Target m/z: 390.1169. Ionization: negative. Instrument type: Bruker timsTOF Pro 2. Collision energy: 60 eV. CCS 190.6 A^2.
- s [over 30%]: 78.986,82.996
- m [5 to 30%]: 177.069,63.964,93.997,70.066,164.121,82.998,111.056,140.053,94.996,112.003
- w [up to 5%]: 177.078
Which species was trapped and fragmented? [M+HCOO]-
Write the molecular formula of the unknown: C14H23N3O3S2
Which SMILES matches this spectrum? N(C(=O)NC(CC)c1cccs1)C1CCN(S(C)(=O)=O)CC1
State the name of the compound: 1-(1-methanesulfonylpiperidin-4-yl)-3-[1-(thiophen-2-yl)propyl]urea
